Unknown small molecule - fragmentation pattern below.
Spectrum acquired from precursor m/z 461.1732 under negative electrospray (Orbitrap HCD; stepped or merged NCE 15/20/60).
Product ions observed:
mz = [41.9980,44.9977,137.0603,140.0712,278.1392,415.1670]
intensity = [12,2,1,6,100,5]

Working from [M+HCOO]-: M = 461.1732 - 44.9982 = 416.1750 Da.
We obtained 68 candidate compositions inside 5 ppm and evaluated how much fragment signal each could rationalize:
C13H27F3N8S2 -0.5 ppm, 100%
C22H25FN2O5 +0.6 ppm, 100%
C12H30Cl2N10S -0.6 ppm, 100%
C19H30Cl2N4O2 +1.0 ppm, 100%
Tie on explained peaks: C22H25FN2O5 vs C13H27F3N8S2. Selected C22H25FN2O5 at +0.6 ppm, RDBE 11.
Proposed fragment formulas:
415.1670 C22H24FN2O5-, loss of formic acid from the adduct (CH2O2)
278.1392 C15H20NO4-, loss of C8H6FNO3
140.0712 C7H10NO2-, loss of C16H16FNO5
41.9980 CNO-, loss of C22H26FNO6; cyanate
Parts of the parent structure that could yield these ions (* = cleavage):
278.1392 *OC1CCCC(NC(=O)c2ccc(OC)cc2OC)C1
Confirmed: c1cc(OC)cc(OC)c1C(=O)NC1CCCC(OC(=O)Nc2ccc(F)cc2)C1 (C22H25FN2O5).
Alternative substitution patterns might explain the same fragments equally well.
